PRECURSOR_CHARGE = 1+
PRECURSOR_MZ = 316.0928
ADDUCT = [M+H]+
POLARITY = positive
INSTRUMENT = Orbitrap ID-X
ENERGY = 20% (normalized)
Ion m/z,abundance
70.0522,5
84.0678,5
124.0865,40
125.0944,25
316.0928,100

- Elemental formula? C13H15F2N3O2S
- Assign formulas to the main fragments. 125.0944 C6H11N3+; 124.0865 C6H10N3+
- Identify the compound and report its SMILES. CCc1nn(C)cc1NS(=O)(=O)c1cc(C)c(F)cc1F
- Molecule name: N-(3-ethyl-1-methyl-1H-pyrazol-4-yl)-2,4-difluoro-5-methylbenzene-1-sulfonamide
